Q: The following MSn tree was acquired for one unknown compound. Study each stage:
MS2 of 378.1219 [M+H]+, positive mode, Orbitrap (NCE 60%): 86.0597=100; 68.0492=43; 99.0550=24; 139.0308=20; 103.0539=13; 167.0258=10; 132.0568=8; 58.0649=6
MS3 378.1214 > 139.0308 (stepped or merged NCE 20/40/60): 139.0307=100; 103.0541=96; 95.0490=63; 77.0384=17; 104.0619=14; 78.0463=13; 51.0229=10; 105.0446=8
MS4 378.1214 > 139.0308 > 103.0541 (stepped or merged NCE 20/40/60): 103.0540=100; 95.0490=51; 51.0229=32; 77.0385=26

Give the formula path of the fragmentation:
C18H21ClN3O4+ -(C10H13N3O4)-> C8H8Cl+ -(ClH)-> C8H7+
formula: C18H20ClN3O4
smiles: CCc1nnc(C2CC(O)CN2C(=O)C2COc3ccc(Cl)cc3C2)o1
